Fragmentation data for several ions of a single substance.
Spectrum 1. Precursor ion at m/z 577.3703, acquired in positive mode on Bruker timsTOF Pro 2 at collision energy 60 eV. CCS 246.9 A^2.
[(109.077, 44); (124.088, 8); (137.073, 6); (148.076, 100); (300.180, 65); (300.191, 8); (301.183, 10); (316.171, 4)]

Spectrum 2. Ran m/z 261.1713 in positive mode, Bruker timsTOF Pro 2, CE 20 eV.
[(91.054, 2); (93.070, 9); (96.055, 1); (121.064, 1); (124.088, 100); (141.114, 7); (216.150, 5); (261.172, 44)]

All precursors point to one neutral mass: 277.1905 from 577.3703 as [2M+Na]+; 277.1906 from 261.1713 as [M+H-NH3]+.
1. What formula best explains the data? C14H23N5O
2. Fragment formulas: from the [2M+Na]+ precursor, 300.180 C14H23N5NaO+, 148.076 C9H10NO+, 137.073 C7H9N2O+, 124.088 C6H10N3+, 109.077 C6H9N2+
3. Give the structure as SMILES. CCn1nc(C)c(CNC(=O)C2CC3CC(N)C3C2)n1
